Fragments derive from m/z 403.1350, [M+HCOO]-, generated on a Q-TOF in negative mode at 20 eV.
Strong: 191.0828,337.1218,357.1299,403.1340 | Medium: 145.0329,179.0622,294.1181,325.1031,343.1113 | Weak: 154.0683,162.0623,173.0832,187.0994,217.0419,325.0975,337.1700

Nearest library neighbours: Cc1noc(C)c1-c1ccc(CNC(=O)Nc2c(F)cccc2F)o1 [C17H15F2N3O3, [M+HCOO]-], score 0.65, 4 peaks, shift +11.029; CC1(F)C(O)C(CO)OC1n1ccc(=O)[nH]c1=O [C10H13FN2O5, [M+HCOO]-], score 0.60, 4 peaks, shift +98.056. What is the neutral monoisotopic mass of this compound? 358.1363. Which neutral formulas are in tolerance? C17H27O4PS (+0.1 ppm), C16H23FN2O4S (+1.5 ppm), C12H22N8OS2 (+2.8 ppm), C14H27ClO8 (-7.4 ppm); 90 CHNOPSFCl formulas within 10 ppm. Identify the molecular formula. C16H23FN2O4S. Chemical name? 3-[1-(2-fluoro-6-methoxyphenyl)ethyl]-1-(6-methyl-1,1-dioxo-1lambda6-thian-3-yl)urea. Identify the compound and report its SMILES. COc1cccc(F)c1C(C)NC(=O)NC1CCC(C)S(=O)(=O)C1.
